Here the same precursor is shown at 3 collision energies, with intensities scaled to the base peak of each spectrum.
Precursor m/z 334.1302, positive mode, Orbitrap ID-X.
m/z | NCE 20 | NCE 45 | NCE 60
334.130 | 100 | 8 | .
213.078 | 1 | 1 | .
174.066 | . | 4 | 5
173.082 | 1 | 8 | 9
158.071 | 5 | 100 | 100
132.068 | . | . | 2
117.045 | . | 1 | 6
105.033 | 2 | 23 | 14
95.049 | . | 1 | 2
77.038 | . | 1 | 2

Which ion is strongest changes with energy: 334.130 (C18H16N5O2+) at the low end, 158.071 (C9H8N3+) at the high end.
By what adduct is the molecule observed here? [M+H]+. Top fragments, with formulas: 158.071 C9H8N3+; 105.033 C7H5O+. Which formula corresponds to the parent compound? C18H15N5O2. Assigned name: N-{[3-(1-METHYL-1H-1,3-BENZODIAZOL-5-YL)-1,2,4-OXADIAZOL-5-YL]METHYL}BENZAMIDE. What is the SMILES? Cn1cnc2cc(-c3noc(CNC(=O)c4ccccc4)n3)ccc21.
